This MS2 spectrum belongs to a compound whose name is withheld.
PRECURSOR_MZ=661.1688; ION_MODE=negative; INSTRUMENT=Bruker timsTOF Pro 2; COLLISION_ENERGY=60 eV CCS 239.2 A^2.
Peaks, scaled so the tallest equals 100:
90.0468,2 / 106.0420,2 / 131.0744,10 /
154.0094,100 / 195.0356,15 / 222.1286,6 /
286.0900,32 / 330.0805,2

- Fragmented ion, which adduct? [2M-H]-
- Write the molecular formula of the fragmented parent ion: C34H33N2O8S2-
- Interpreted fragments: 286.0900 C16H16NO2S-, 154.0094 C7H6O2S-, 131.0744 C9H9N-
- Peak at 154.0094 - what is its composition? C7H6O2S-
- what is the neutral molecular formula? C17H17NO4S
- What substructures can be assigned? carboxylic acid; aniline nitrogen; sulfonamide; benzene ring
- Connectivity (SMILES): O=C(O)Cc1ccc(S(=O)(=O)Nc2ccc3c(c2)CCC3)cc1
